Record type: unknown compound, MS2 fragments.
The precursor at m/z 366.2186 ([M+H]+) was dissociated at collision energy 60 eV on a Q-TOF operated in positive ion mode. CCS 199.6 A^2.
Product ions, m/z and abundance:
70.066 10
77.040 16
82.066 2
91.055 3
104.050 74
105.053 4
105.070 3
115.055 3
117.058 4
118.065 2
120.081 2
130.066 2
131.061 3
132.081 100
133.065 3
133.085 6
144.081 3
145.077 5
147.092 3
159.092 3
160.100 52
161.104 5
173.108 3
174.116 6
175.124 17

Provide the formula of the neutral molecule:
C22H27N3O2
Molecular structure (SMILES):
O=C(CCN1CCN(c2ccccc2)CC1)NC1c2ccccc2CC1O
